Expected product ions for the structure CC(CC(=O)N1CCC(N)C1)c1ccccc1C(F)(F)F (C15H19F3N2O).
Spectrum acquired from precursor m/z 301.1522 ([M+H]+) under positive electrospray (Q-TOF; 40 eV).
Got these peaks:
> (153.0522 100)
> (159.0429 67) C8H6F3+
> (173.0584 49) C9H8F3+
> (133.0458 33)
> (171.0933 31)
> (147.0619 28)
> (195.0923 23)
> (213.1031 20) C13H13N2O+
> (87.0922 15) C4H11N2+
> (129.0709 12)
> (185.1077 12) C12H13N2+
> (70.0660 10) C4H8N+
CCS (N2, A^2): 161.3
